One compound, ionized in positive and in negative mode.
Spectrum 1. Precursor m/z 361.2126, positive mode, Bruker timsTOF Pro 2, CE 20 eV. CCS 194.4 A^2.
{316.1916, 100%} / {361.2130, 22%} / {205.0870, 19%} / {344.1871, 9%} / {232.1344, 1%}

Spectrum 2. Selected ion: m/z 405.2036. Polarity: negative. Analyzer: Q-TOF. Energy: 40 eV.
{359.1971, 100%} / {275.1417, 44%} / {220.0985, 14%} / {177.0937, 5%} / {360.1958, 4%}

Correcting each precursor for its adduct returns 360.2053 from 361.2126 as [M+H]+, 360.2054 from 405.2036 as [M+HCOO]-.
Formula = C20H28N2O4
Fragments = from the [M+HCOO]- precursor, 359.1971 C20H27N2O4-; 275.1417 C15H19N2O3-; 220.0985 C12H14NO3-; 177.0937 C11H13O2-
Smiles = NC(=O)C1CCC(CNC(=O)c2cccc(OCC3CCCO3)c2)CC1
Name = N-[(4-carbamoylcyclohexyl)methyl]-3-[(oxolan-2-yl)methoxy]benzamide
